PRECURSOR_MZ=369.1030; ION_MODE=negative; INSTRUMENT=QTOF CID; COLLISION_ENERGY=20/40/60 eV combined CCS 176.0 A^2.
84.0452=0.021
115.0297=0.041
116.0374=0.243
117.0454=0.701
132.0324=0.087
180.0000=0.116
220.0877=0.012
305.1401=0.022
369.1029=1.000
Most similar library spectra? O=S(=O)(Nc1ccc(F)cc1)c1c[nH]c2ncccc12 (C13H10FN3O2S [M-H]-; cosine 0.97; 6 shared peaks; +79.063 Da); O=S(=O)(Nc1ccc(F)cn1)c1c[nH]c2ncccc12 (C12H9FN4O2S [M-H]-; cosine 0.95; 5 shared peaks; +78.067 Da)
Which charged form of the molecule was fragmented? [M-H]-
What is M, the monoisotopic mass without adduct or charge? 370.1100
Identify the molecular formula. C18H18N4O3S
Note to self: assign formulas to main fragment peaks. 180.0000 C7H4N2O2S-, 117.0454 C7H5N2-, 115.0297 C7H3N2-
SMILES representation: O=C1CCCN1Cc1ccc(NS(=O)(=O)c2c[nH]c3ncccc23)cc1
